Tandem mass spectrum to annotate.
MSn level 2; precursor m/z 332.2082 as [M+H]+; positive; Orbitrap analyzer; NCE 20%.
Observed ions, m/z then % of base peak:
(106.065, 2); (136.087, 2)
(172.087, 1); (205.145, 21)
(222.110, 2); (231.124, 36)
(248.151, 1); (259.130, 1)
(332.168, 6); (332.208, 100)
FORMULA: C17H25N5O2
RDBE: 8
GROUPS: urea; pyrrolidine; pyrimidine
SMILES: Cc1ccnc(N2CC3CN(C(=O)NC4CCOCC4)CC3C2)n1
